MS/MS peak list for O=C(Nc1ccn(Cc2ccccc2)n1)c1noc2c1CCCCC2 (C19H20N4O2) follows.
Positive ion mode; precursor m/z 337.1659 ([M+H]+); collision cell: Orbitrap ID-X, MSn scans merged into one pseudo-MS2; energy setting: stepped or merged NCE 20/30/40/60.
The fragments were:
51.023[40]  63.023[42]  65.039[413]  91.054[999]  200.082[20]  319.155[59]  337.166[394]
